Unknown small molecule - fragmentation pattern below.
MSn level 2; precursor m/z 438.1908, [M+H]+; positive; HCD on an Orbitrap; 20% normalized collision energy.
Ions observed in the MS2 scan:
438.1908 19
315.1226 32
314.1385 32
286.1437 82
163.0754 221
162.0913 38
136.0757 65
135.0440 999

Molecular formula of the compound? C25H27NO6. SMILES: COc1ccc(OCC(O)CN(C(=O)c2ccc(OC)cc2)c2ccc(OC)cc2)cc1.
